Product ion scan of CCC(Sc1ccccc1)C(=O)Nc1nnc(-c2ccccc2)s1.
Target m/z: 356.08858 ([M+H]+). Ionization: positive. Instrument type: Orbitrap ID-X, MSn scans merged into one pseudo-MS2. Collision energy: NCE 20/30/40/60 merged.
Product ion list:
strong (above 30% of base peak): m/z 75.00112 178.04341 356.08871
medium (5-30%): m/z 43.02911 47.99027 73.01059 104.04943 109.01063 123.02630 136.02160 149.04193 151.05771 232.05394
weak (below 5%): m/z 65.03849 105.06984 134.01841
